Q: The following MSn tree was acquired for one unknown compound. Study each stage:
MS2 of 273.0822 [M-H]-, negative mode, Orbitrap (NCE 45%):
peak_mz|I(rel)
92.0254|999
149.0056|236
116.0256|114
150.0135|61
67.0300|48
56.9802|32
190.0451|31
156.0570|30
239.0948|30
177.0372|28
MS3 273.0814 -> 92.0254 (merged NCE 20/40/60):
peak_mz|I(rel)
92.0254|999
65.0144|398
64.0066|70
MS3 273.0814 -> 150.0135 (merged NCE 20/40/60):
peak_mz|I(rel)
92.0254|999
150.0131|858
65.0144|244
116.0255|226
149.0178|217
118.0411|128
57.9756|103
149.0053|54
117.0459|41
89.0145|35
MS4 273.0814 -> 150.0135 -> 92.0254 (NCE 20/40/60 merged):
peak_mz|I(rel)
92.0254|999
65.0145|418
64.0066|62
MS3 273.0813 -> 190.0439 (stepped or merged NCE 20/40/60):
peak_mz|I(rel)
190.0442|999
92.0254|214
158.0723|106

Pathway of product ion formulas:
C13H13N4OS- -(C7H9NO)-> C6H4N3S- -(C2H2S)-> C4H2N3-
- What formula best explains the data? C13H14N4OS
- Please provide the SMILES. C=CCN(C(=O)c1csc(-c2cnc[nH]2)n1)C1CC1
